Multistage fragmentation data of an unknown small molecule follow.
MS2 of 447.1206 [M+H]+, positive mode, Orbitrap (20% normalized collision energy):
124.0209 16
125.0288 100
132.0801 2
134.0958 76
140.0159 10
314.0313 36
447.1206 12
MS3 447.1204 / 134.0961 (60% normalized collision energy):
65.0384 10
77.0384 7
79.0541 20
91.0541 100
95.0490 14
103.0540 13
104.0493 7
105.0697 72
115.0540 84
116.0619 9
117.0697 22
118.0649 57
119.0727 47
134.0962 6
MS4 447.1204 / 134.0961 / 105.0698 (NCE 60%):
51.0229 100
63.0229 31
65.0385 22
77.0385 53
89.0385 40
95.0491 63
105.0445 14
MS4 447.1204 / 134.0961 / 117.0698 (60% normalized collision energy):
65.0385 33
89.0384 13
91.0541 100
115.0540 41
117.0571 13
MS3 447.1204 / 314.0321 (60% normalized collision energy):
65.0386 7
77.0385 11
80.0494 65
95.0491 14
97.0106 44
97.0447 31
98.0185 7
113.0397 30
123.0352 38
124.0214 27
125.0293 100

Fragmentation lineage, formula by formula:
C22H24FN2O3S2+, minus C13H12FNO3S2 gives C9H12N+, minus CH3N gives C8H9+
C22H24FN2O3S2+, minus C13H12FNO3S2 gives C9H12N+, minus H3N gives C9H9+
C22H24FN2O3S2+, minus C9H11N gives C13H13FNO3S2+
formula	C22H23FN2O3S2
smiles	c1cc(OC)c(S(=O)(=O)NCC(c2cccs2)N2CCc3ccccc3C2)cc1F
